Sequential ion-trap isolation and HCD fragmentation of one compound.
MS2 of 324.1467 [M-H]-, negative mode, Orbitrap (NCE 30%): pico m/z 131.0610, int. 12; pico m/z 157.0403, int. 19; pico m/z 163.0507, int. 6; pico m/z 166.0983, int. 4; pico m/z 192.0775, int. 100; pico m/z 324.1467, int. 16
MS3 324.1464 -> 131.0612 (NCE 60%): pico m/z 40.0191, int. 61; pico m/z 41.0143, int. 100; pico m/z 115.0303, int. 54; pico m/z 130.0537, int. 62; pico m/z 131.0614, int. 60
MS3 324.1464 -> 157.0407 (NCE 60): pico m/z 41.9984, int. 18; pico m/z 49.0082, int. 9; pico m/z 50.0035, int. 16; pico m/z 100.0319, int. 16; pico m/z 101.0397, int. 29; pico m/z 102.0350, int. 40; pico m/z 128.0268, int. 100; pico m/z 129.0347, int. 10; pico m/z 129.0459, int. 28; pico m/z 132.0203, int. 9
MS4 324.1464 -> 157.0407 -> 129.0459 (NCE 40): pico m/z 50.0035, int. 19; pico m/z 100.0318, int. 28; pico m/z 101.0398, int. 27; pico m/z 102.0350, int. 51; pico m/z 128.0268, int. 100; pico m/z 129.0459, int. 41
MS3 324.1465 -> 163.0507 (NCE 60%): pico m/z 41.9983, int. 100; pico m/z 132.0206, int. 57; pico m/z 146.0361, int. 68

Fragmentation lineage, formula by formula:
C17H18N5O2- -(C9H11N3O2)-> C8H7N2-
C17H18N5O2- -(C8H13N3O)-> C9H5N2O- -(CO)-> C8H5N2-
C17H18N5O2- -(C9H11N3)-> C8H7N2O2-
Formula: C17H19N5O2
Smiles: C1CC(c2cc(NC(=O)Cc3ccc4cn[nH]c4c3)n[nH]2)CCO1
